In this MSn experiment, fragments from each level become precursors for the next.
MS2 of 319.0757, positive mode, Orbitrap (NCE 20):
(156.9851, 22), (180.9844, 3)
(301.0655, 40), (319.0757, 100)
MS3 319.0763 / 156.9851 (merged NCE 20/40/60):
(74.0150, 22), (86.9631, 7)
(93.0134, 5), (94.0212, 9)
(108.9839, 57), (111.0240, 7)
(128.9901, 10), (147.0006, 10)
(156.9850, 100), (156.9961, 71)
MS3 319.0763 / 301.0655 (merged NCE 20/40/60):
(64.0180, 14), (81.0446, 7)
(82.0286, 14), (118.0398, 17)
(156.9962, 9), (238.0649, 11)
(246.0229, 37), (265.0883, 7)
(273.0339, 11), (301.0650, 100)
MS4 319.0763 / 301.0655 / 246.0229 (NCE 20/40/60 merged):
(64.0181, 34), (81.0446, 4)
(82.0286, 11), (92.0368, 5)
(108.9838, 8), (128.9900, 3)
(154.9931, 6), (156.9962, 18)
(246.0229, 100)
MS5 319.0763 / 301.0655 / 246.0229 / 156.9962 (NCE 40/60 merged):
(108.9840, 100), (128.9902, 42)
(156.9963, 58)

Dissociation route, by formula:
C15H13ClFN4O+, minus C8H10N4 gives C7H3ClFO+
C15H13ClFN4O+, minus H2O gives C15H11ClFN4+, minus C3H5N gives C12H6ClFN3+
Q: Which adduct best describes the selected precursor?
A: [M+H]+
Q: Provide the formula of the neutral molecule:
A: C15H12ClFN4O
Q: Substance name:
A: 3-CHLORO-N-{2-ETHYL-[1,2,4]TRIAZOLO[1,5-A]PYRIDIN-8-YL}-4-FLUOROBENZAMIDE
Q: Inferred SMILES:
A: CCc1nc2c(NC(=O)c3ccc(F)c(Cl)c3)cccn2n1
